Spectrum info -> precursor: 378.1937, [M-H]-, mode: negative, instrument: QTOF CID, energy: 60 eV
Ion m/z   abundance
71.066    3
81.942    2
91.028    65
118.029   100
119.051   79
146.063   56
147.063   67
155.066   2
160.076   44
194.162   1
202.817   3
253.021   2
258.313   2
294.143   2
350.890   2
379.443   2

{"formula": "C21H25N5O2", "smiles": "COc1ccc(C2CCCCCN2C(=O)Nc2ccc3nc(C)nn3c2)cc1"}
